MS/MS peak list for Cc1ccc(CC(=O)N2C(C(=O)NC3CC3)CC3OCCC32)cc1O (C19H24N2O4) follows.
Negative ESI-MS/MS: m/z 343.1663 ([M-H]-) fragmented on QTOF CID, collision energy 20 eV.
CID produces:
[
	343.167 -- 100
	195.114 -- 85
	147.045 -- 80
	260.129 -- 7
	165.103 -- 5
	286.109 -- 4
]
CCS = 190.6
